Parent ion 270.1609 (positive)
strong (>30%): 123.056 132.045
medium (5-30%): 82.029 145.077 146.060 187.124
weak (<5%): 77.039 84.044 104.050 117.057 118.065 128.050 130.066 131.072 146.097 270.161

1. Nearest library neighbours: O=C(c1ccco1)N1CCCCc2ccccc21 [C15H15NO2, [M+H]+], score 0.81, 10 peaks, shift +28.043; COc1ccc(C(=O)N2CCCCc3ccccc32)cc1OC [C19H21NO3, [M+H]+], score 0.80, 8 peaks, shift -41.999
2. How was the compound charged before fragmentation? [M+H]+
3. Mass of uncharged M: 269.1528
4. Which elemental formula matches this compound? C16H19N3O
5. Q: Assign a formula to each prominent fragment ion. 146.060 C9H8NO+; 132.045 C8H6NO+; 128.050 C9H6N+; 123.056 C6H7N2O+; 82.029 C4H4NO+
6. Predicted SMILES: Cc1nn(C)cc1C(=O)N1CCCCc2ccccc21
7. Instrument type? Bruker timsTOF Pro 2
8. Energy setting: 40 eV
9. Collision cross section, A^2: 164.3
